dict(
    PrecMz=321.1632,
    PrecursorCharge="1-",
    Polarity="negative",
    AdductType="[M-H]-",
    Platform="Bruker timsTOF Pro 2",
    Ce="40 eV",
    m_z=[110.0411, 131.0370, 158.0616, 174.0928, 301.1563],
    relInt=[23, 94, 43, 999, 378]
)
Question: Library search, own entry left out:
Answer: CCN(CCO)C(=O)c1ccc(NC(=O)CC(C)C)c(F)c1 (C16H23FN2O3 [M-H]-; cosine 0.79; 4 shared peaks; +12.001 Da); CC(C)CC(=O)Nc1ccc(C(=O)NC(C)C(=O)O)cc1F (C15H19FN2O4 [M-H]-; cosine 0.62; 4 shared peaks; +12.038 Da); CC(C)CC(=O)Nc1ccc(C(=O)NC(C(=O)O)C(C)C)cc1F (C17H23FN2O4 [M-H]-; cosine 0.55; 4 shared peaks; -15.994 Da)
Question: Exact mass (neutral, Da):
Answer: 322.1693
Question: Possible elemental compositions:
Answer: C17H23FN2O3 (+3.7 ppm), C25H22 (-5.2 ppm), C20H22N2O2 (+7.3 ppm), C16H31ClO2S (-8.9 ppm), C14H25ClF2N4 (-9.6 ppm); 31 CHNOPSFCl formulas within 10 ppm
Question: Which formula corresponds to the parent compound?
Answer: C17H23FN2O3
Question: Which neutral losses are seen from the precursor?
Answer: FH (hydrogen fluoride) to 301.1563
Question: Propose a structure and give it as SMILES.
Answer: Fc1cc(C(=O)NC2CCCOC2)ccc1NC(=O)CC(C)C
